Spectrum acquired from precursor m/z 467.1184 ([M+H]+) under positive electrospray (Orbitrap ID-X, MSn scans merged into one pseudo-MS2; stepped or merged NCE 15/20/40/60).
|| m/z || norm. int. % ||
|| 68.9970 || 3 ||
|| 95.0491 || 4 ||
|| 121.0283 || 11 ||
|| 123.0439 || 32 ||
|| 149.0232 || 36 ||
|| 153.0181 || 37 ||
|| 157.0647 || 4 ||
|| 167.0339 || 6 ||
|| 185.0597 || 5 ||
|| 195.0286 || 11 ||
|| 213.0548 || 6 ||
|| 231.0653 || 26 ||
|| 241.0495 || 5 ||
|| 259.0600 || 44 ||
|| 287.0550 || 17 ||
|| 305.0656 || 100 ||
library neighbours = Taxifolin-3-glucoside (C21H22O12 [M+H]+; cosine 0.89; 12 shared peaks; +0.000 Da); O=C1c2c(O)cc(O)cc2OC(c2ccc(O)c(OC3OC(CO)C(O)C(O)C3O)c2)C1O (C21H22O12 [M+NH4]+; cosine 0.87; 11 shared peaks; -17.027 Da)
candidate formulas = C21H22O12 (0.0 ppm), C11H25ClF5N6O2PS (+1.1 ppm), C20H17F3N4O6 (+2.4 ppm), C25H20ClFN2O4 (+3.3 ppm), C15H24F2O14 (-4.9 ppm); 199 CHNOPSFCl formulas within 5 ppm
formula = C21H22O12
fragments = 305.0656 C15H13O7+, 287.0550 C15H11O6+, 259.0600 C14H11O5+, 231.0653 C13H11O4+, 195.0286 C9H7O5+, 153.0181 C7H5O4+, 149.0232 C8H5O3+, 123.0439 C7H7O2+
neutral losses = C6H10O5 (an anhydrohexose) to 305.0656, C6H12O6 (a hexose) to 287.0550
class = Phenylpropanoids and polyketides > Flavonoids
np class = Shikimates and Phenylpropanoids; Flavonoids; Dihydroflavonols
name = Taxifolin 7-glucoside
smiles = O=C1c2c(O)cc(OC3OC(CO)C(O)C(O)C3O)cc2OC(c2ccc(O)c(O)c2)C1O
